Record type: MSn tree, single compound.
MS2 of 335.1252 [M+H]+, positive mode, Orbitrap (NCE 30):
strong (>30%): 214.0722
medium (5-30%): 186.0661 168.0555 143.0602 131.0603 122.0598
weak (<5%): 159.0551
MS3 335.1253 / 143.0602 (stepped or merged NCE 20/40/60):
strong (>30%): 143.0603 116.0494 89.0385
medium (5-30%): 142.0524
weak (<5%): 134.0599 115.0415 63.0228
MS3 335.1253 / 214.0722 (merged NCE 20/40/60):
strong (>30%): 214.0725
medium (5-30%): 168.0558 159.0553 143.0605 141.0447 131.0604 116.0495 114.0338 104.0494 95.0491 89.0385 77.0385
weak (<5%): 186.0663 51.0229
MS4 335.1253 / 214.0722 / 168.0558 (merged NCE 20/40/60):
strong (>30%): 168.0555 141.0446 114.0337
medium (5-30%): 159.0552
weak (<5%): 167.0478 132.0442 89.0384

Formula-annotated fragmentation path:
C17H15N6O2+, minus C7H7NO gives C10H8N5O+, minus H2N2O gives C10H6N3+
Based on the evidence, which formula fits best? C17H14N6O2. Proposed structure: c1cccc(-n2nnc3c(=O)n(Cc4cnoc4C4CC4)cnc32)c1.
